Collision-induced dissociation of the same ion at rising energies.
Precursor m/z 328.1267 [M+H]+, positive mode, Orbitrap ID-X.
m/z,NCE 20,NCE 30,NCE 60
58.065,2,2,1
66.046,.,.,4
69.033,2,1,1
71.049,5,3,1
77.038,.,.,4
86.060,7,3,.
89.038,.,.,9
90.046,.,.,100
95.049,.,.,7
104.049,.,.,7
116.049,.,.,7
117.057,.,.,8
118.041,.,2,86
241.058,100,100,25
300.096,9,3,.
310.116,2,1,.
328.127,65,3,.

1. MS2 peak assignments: 241.058 C11H8F3N2O+
2. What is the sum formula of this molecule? C15H16F3N3O2
3. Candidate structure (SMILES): FC(F)(F)Cc1noc(-c2cccc(CNC3CCOC3)c2)n1
